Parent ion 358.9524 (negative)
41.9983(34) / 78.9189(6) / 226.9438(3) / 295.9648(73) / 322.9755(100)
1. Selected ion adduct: [M+Cl]-
2. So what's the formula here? C9H8BrF3N4O
3. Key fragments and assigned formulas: 322.9755 C9H7BrF3N4O-, 295.9648 C8H6BrF3N3O-, 41.9983 CNO-
4. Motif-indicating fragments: 78.9189 = bromide; 41.9983 = cyanate
5. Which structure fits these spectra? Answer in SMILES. Cc1c(Br)c(C(F)(F)F)nn1CC(=O)NCC#N
6. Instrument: Orbitrap ID-X, MSn scans merged into one pseudo-MS2
7. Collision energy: merged NCE 15/20/40/60
